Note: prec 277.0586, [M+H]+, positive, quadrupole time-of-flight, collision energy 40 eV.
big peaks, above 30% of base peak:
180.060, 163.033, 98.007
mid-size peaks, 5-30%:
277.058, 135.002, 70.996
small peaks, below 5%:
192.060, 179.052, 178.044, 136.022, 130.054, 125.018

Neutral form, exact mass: 276.0503. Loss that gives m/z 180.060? C4H3NS. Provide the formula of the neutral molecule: C12H12N4S2. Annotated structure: CCc1nc(NCc2cscn2)c2ccsc2n1.
